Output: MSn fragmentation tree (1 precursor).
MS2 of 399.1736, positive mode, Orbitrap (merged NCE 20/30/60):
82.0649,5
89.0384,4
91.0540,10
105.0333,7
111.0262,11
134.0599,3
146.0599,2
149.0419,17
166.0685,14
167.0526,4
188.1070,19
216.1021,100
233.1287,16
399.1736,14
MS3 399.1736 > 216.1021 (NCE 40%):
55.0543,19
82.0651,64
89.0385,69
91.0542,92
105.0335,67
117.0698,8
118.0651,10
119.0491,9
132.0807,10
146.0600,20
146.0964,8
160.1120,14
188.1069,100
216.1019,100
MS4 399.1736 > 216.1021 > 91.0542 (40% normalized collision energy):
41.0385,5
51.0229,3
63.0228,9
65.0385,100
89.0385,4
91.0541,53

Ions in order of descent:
C22H27N2O3S+ -(C9H13NOS)-> C13H14NO2+ -(C6H7NO2)-> C7H7+
1. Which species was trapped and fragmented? [M+H]+
2. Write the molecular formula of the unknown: C22H26N2O3S
3. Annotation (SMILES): c1cc(CN2CCCCC2=O)ccc1C(=O)NCC1(C)OCCc2sccc21
